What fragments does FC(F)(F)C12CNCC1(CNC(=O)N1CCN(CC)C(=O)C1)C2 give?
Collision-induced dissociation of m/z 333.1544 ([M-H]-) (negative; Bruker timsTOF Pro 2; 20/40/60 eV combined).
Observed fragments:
M/Z = 96.0348 117.0461 118.0273 118.0307 123.0553 127.0865 135.0413 145.0396 165.0477 169.0239 185.0528 205.0568 205.0635 313.1495 333.1542
Rel. Int. = 2 4 3 2 2 38 2 5 4 3 58 11 6 2 100
Ion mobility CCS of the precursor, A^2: 176.2
